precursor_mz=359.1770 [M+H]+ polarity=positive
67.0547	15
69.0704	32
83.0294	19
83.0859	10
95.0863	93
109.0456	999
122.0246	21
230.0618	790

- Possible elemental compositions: C20H23FN2O3 (+1.3 ppm), C14H29Cl2FN4O (-1.5 ppm), C15H29F2O5P (-6.5 ppm), C16H29ClF2O4 (-7.0 ppm); 65 CHNOPSFCl formulas within 10 ppm
- State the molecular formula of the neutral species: C20H23FN2O3
- What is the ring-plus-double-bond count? 10
- Inferred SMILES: CC1(C)CC(NC(=O)c2cccnc2OCc2ccccc2F)CCO1
- Which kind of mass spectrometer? Bruker timsTOF Pro 2
- Collision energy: 40 eV
- CCS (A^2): 181.5
